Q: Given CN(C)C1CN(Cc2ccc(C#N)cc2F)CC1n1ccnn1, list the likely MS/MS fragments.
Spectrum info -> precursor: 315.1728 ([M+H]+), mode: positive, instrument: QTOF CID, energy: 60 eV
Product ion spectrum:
[81.0456, 20]
[83.0613, 9]
[84.0816, 4]
[95.0610, 3]
[96.0691, 8]
[97.0765, 3]
[107.0299, 34]
[108.0253, 4]
[111.0923, 2]
[134.0410, 100]
